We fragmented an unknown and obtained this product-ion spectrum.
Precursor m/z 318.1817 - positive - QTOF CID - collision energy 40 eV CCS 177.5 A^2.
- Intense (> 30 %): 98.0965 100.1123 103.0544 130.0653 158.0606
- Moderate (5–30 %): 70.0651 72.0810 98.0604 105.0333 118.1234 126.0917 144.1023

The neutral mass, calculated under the [M+H]+ assumption, is 318.1817 - 1.0073 = 317.1744 Da.
formula_candidates=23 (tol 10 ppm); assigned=C17H23N3O3; error=+1.5 ppm; rdbe=8
Fragments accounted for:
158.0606 C10H8NO+, loss of C7H16N2O2
130.0653 C9H8N+, loss of C8H16N2O3
126.0917 C7H12NO+, loss of C10H12N2O2
100.1123 C6H14N+, loss of C11H10N2O3
98.0965 C6H12N+, loss of C11H12N2O3
Possible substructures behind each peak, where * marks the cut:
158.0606 *Cc1coc(-c2ccccc2)n1
126.0917 *C(=O)N(CC)CC(*)(C)C
100.1123 *N(CC)CC(*)(C)C
98.0965 *N(CC)CC(*)(C)C
Hit: 3-ethyl-3-(2-hydroxy-2-methylpropyl)-1-[(2-phenyl-1,3-oxazol-4-yl)methyl]urea, C17H23N3O3, CCN(CC(C)(C)O)C(=O)NCc1coc(-c2ccccc2)n1
